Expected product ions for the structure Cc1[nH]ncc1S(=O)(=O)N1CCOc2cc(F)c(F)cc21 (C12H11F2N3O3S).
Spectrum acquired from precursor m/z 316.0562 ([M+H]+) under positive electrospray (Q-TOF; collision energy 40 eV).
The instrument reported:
intense, above 30% of base peak: m/z 82.0532,83.0611,147.0229,156.0262,171.0493
moderate, 5-30%: m/z 81.0455,122.0406,129.0141,142.0469,170.0420
faint, below 5%: m/z 101.0203,143.0312
